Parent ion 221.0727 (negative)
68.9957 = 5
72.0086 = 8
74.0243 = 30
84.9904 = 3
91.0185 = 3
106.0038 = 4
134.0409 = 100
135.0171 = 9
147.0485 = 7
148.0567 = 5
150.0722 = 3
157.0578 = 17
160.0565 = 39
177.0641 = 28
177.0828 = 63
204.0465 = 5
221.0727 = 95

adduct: [M-H]-
neutral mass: 222.0805
formula: C11H11FN2O2
fragments: 177.0828 C10H10FN2-, 160.0565 C10H7FN-, 134.0409 C8H5FN-
neutral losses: CO2 (carbon dioxide) to 177.0828
diagnostic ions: 74.0243 = glycinate
rdbe: 7
class: Organoheterocyclic compounds > Indoles and derivatives
name: 6-Fluoro-DL-tryptophan
smiles: NC(Cc1c[nH]c2cc(F)ccc12)C(=O)O
instrument: Orbitrap ID-X
collision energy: NCE 20/30/60 merged
